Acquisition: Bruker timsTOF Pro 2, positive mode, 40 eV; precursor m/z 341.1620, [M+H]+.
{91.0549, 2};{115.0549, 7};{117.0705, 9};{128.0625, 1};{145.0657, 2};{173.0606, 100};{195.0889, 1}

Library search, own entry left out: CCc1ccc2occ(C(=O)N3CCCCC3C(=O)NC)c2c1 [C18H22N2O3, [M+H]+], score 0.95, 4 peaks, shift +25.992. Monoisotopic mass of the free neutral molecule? 340.1535. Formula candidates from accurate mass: C18H20N4O3 (+3.5 ppm), C14H24F3N2O2P (+5.8 ppm), C13H18F2N8O (-7.2 ppm), C17H24O7 (+7.4 ppm); 49 CHNOPSFCl formulas within 10 ppm. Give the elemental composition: C18H20N4O3. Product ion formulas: 173.0606 C11H9O2+, 117.0705 C9H9+, 115.0549 C9H7+. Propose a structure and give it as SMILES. C1(O)(Cn2ccnn2)CCN(C(=O)c2oc3c(C)cccc3c2C)C1.
